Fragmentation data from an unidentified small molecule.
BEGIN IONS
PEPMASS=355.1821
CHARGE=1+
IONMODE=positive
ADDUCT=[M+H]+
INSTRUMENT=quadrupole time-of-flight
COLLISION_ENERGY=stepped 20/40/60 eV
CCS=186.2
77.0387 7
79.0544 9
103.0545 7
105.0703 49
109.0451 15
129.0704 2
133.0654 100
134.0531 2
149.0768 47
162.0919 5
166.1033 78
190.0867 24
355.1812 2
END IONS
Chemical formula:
C21H23FN2O2
Q: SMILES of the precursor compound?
Cc1cc(C)cc(C(=O)NCC(=O)N2CCCC2c2ccc(F)cc2)c1
